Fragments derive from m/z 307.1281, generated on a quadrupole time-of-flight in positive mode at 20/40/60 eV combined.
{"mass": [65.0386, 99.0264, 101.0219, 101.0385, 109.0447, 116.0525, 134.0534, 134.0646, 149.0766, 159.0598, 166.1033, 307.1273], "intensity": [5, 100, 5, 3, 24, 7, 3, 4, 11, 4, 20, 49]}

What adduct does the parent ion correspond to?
[M+H-H2O]+
From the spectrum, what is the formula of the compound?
C16H21FN2O2S
Molecular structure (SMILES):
O=C(NCC1(O)CCSC1)NCC1(c2ccccc2F)CC1
